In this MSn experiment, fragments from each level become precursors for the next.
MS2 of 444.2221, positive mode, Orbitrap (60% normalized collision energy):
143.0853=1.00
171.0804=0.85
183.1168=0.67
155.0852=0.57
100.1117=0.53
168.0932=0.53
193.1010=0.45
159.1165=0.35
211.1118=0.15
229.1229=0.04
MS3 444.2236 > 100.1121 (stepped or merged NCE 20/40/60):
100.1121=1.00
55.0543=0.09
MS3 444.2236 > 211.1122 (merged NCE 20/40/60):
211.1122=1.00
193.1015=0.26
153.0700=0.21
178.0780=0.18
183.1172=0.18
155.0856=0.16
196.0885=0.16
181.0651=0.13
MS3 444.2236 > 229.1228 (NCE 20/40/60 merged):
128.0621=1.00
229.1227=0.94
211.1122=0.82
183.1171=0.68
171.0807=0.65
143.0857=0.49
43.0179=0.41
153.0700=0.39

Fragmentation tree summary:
C21H34NO9+ -(C6H19NO8)-> C15H15O+
C21H34NO9+ -(C6H17NO7)-> C15H17O2+
{"adduct": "[M+NH4]+", "formula": "C21H30O9", "class": "Terpene lactones", "smiles": "C=C1C(=O)OC2C1CCC(C)(O)C1CC(OC3OC(CO)C(O)C(O)C3O)C(=C)C21"}
